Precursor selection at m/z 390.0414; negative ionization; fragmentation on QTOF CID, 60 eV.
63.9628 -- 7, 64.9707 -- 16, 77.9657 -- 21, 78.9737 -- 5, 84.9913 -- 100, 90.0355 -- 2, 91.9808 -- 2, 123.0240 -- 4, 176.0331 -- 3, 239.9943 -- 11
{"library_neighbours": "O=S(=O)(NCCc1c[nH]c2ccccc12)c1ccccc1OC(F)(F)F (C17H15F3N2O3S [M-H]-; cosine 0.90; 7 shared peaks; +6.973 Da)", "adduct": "[M-H]-", "neutral_mass": "391.0483", "candidate_formulas": "C12H20F2NO5PS2 (-0.5 ppm), C11H16F3N3O5S2 (+0.8 ppm), C13H12ClF6N3O2 (-9.1 ppm), C13H15Cl2N5O5 (+9.3 ppm); 191 CHNOPSFCl formulas within 10 ppm", "formula": "C11H16F3N3O5S2", "fragments": "84.9913 CF3O-, 77.9657 NO2S-, 64.9707 HO2S-", "smiles": "CN(C)S(=O)(=O)NCCNS(=O)(=O)c1ccccc1OC(F)(F)F"}
